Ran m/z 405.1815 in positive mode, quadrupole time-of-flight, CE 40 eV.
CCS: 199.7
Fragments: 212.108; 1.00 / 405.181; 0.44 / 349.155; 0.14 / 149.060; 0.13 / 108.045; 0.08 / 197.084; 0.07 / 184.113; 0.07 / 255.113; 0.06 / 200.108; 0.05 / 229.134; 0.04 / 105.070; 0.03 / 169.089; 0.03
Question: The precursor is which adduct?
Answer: [M+H]+
Question: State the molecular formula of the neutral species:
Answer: C24H24N2O4
Question: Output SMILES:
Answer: Cc1ccc(C)c(Oc2ccc(CNC(=O)Cc3ccc4c(c3)OCCO4)cn2)c1
